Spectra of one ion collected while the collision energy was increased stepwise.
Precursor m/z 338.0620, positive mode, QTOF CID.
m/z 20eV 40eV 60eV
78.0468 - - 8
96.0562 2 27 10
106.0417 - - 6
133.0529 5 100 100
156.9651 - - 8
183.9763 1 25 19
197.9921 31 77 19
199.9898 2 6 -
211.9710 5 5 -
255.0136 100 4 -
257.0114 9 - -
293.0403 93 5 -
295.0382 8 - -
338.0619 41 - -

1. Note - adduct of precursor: [M+H]+
2. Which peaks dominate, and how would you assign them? 293.0403 C12H14BrN4+; 255.0136 C10H12BrN2O+; 197.9921 C8H9BrN+; 183.9763 C7H7BrN+; 96.0562 C4H6N3+
3. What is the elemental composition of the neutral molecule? C13H16BrN5O
4. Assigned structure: CN(Cc1ncnn1C)C(C(N)=O)c1cccc(Br)c1
